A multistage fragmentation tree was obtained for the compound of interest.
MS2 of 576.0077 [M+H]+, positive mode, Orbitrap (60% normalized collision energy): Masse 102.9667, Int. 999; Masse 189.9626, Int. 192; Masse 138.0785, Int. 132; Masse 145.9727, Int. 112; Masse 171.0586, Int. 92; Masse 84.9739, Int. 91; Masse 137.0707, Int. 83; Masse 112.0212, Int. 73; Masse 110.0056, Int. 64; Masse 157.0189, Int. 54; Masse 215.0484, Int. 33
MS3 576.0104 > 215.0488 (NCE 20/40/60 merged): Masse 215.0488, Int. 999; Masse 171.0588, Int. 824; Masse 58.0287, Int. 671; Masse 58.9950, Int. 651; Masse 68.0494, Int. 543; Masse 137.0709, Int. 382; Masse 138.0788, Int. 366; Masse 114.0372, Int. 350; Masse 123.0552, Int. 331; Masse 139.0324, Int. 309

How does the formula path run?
C17H18N7O8S4+ -(C9H7N5O5S3)-> C8H11N2O3S+
Molecular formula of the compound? C17H17N7O8S4
Can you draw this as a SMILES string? COC1(NC(=O)C2SC(=C(C(N)=O)C(=O)O)S2)C(=O)N2C(C(=O)O)=C(CSc3nnnn3C)CSC21
Putative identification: cefotetan
